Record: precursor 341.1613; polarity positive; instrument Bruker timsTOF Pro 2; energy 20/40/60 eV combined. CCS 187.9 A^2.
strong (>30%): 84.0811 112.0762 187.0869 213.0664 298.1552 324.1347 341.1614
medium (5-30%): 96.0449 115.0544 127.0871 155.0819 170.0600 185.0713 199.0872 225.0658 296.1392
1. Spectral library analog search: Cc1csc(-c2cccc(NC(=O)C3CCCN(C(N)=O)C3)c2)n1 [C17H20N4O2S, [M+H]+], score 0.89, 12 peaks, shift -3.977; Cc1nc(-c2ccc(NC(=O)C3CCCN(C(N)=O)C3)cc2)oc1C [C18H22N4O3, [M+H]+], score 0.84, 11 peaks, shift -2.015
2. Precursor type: [M+H]+
3. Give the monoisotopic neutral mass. 340.1535
4. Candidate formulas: C18H20N4O3 (+1.4 ppm), C16H25N2O4P (-3.4 ppm), C13H29ClN4S2 (+5.3 ppm), C13H18F2N8O (-9.2 ppm), C10H21FN6O6 (+9.9 ppm); 52 CHNOPSFCl formulas within 10 ppm
5. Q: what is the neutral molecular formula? C18H20N4O3
6. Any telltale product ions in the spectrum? 84.0811 = tetrahydropyridinium (piperidine type)
7. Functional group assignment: amide; urea; benzene ring; pyridine; piperidine
8. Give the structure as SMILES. NC(=O)N1CCCC(C(=O)Nc2cccc(Oc3ccncc3)c2)C1
